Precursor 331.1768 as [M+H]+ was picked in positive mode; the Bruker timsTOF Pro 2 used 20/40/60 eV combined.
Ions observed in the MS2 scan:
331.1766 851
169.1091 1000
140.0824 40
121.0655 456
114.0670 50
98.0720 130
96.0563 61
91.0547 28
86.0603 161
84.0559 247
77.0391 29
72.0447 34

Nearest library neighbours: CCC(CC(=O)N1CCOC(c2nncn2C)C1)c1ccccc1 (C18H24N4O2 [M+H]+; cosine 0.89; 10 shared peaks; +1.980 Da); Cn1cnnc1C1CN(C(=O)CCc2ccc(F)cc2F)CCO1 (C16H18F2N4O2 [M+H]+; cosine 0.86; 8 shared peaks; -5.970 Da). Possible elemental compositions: C17H22N4O3 (+1.0 ppm), C14H26N4O3S (-9.2 ppm), C9H23FN6O6 (+9.7 ppm); 41 CHNOPSFCl formulas within 10 ppm. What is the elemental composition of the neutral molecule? C17H22N4O3. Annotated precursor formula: C17H23N4O3+. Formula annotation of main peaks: 169.1091 C7H13N4O+, 140.0824 C6H10N3O+, 121.0655 C8H9O+, 114.0670 C4H8N3O+, 98.0720 C4H8N3+, 96.0563 C4H6N3+, 86.0603 C4H8NO+, 84.0559 C3H6N3+. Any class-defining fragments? 121.0655 = methoxybenzyl; 91.0547 = benzyl/tropylium; 77.0391 = phenyl. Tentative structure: COc1ccc(CCC(=O)N2CCOC(c3nncn3C)C2)cc1.
